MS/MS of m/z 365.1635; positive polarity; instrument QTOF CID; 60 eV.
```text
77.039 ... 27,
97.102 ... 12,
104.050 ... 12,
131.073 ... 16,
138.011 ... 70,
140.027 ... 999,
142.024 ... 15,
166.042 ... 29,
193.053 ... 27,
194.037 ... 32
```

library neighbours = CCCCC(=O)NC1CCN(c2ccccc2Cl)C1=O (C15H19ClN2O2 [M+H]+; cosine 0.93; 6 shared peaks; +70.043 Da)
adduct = [M+H]+
candidate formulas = C16H28O7S (+1.8 ppm), C19H25ClN2O3 (+2.3 ppm), C15H29N2O4PS (-6.4 ppm), C19H28Cl2F2 (+7.2 ppm); 80 CHNOPSFCl formulas within 10 ppm
formula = C19H25ClN2O3
smiles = c1cccc(Cl)c1N1CCC(NC(=O)COC2CCC(C)CC2)C1=O
